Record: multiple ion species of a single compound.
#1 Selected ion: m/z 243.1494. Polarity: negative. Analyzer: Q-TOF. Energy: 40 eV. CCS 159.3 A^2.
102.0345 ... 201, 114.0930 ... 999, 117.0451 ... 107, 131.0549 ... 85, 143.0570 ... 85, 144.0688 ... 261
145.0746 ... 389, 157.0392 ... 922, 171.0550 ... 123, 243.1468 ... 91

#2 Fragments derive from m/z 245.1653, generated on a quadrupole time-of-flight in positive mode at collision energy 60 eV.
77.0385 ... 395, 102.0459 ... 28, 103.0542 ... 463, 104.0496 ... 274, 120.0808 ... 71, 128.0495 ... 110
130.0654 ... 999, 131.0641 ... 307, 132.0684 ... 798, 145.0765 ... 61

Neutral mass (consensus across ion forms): 244.1567 from 243.1494 as [M-H]-, 244.1580 from 245.1653 as [M+H]+
Q: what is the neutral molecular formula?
C15H20N2O
Which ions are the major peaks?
from the [M-H]- precursor, 171.0550 C10H7N2O-, 157.0392 C9H5N2O-, 145.0746 C9H9N2-, 144.0688 C9H8N2-, 114.0930 C6H12NO-
Annotated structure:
Cc1[nH]c2ccccc2c1NC(=O)CC(C)(C)C
